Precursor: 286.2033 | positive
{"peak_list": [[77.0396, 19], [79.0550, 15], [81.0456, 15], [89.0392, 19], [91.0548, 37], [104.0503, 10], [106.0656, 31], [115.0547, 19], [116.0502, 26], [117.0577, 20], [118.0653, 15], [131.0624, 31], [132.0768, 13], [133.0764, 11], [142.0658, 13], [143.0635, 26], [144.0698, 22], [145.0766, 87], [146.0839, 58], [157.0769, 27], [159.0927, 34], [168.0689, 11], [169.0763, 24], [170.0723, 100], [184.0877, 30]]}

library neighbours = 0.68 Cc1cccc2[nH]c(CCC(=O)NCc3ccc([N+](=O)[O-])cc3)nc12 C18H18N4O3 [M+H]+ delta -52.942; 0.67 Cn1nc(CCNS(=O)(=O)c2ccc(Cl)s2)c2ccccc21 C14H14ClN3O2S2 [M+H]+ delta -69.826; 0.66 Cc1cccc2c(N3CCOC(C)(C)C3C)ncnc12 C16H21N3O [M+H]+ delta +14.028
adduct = [M+H]+
candidate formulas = C13H24FN5O (-1.6 ppm), C16H23N5 (+2.4 ppm), C15H28ClN3 (-4.0 ppm), C10H25F2N5O2 (-5.6 ppm), C13H27N5S (-9.4 ppm); 6 CHNOPSFCl formulas within 10 ppm
formula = C16H23N5
precursor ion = C16H24N5+
groups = tertiary amine, aniline nitrogen, benzene ring, piperazine, pyrazole
smiles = CN1CCN(Cc2cccc(NCc3cc[nH]n3)c2)CC1
instrument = Bruker timsTOF Pro 2
collision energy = 60 eV
ccs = 163.4
